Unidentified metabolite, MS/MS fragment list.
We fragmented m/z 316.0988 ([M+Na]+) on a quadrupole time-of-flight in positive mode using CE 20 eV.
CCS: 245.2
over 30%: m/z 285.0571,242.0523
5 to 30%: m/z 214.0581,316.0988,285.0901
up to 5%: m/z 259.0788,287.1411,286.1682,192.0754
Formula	C10H14F3N5O2
Smiles	CNC(=O)NC(=O)C(C)Nc1ccn(CC(F)(F)F)n1
Name	3-methyl-1-(2-{[1-(2,2,2-trifluoroethyl)-1H-pyrazol-3-yl]amino}propanoyl)urea
